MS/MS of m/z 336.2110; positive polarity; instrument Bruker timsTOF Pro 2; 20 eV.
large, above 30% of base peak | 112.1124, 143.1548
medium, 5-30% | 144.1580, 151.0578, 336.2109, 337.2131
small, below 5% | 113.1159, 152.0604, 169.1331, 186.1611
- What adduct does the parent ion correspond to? [M+H]+
- What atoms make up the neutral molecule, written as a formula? C18H29N3OS
- Functional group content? tertiary amine, urea, thioether, benzene ring, piperidine
- Any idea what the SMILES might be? CSc1ccc(C(C)NC(=O)N(C)C2CCN(C)CC2C)cc1
